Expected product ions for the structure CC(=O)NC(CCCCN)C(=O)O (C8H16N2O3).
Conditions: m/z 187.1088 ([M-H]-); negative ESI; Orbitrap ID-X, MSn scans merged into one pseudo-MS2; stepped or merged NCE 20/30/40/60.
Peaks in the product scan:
- [145.0980,1000] C6H13N2O2-
- [187.1078,157] C8H15N2O3-
- [143.1186,69] C7H15N2O-
- [58.0295,32] C2H4NO-
